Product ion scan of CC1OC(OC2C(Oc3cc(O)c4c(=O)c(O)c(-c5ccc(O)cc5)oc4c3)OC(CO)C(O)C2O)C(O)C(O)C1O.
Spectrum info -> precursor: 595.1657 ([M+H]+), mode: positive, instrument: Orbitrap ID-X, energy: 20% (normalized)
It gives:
85.0281:5.5% "C4H5O2+"; 129.0543:4.6% "C6H9O3+"; 287.0554:100.0% "C15H11O6+"
